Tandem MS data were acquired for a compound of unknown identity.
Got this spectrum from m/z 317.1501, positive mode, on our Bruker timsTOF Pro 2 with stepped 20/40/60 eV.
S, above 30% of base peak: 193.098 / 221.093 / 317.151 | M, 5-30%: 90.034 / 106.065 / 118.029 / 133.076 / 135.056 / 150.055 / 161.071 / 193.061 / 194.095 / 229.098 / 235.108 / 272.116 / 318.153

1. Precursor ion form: [M+H]+
2. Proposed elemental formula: C17H20N2O4
3. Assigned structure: COC(=O)c1ccc(N2CCOC(c3ccc(C)o3)C2)nc1C
